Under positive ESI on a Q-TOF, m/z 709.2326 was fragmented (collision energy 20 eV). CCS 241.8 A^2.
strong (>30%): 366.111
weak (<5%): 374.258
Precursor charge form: [2M+Na]+
exact_mass_neutral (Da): 343.1220
So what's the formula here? C19H18FNO4
Interpreted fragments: 366.111 C19H18FNNaO4+
